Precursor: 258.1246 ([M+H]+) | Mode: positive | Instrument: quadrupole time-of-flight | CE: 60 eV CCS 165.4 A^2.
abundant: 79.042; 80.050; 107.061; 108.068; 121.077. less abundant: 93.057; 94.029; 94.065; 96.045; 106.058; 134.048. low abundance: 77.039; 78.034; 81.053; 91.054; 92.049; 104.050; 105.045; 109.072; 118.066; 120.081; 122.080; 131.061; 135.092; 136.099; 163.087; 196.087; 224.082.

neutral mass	257.1164
formula	C14H15N3O2
precursor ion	C14H16N3O2+
groups	amide, pyridine
smiles	CCC(NC(=O)c1ncccc1O)c1ccncc1
